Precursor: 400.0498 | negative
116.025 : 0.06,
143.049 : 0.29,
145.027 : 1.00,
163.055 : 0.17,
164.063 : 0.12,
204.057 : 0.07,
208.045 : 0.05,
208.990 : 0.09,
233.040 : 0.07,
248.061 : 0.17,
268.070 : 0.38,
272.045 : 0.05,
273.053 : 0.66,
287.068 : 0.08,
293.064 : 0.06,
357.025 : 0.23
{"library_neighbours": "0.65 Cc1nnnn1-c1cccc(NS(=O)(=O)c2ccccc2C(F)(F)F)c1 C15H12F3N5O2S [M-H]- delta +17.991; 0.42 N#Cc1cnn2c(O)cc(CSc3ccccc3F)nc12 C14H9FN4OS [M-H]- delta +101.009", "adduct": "[M-H]-", "neutral_mass": "401.0570", "formula": "C15H11F4N5O2S", "fragments": "208.990 C7H4F3O2S-; 145.027 C7H4F3-", "groups": "aniline nitrogen; sulfonamide; benzene ring; trifluoromethyl; aryl fluoride", "smiles": "Cc1nnnn1-c1ccc(F)c(NS(=O)(=O)c2ccccc2C(F)(F)F)c1", "instrument": "Bruker timsTOF Pro 2", "collision_energy": "40 eV", "ccs": "176.8"}
